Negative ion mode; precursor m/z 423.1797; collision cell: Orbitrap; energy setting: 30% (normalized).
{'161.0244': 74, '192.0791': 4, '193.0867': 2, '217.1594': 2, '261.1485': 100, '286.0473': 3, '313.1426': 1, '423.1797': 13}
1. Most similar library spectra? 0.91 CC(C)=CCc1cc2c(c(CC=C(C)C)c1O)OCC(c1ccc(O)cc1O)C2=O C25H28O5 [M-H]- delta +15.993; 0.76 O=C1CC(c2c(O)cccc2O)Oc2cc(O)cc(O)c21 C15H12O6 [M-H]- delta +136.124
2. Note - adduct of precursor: [M-H]-
3. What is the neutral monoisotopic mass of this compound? 424.1886
4. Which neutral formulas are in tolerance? C20H28F4O5 (-0.7 ppm), C19H21FN10O (-3.3 ppm), C25H28O6 (-3.8 ppm); 72 CHNOPSFCl formulas within 5 ppm
5. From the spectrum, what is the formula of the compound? C25H28O6
6. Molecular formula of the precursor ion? C25H27O6-
7. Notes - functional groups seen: ketone; phenol; benzene ring; prenyl
8. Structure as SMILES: CC(C)=CCc1c(O)c(CC=C(C)C)c2c(c1O)C(=O)C(c1ccc(O)cc1O)CO2
9. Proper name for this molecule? Orientanol E
10. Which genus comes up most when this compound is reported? Erythrina
